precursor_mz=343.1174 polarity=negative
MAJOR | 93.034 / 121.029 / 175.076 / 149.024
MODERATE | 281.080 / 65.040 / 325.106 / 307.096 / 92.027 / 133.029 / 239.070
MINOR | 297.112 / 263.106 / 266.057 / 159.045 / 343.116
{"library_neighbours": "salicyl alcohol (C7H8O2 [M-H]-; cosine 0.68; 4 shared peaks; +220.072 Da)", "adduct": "[M-H]-", "formula": "C19H20O6", "fragments": "325.106 C19H17O5-, 307.096 C19H15O4-, 281.080 C17H13O4-, 175.076 C11H11O2-, 149.024 C8H5O3-, 121.029 C7H5O2-, 93.034 C6H5O-, 65.040 C5H5-", "name": "Elmycin A", "smiles": "O=C1c2cccc(O)c2C(O)C2(O)C(O)CC3=C(C(=O)CC(C)C3)C12", "main_family": "Streptomycetaceae", "instrument": "Orbitrap ID-X, MSn scans merged into one pseudo-MS2", "collision_energy": "merged NCE 20/30/40/60"}
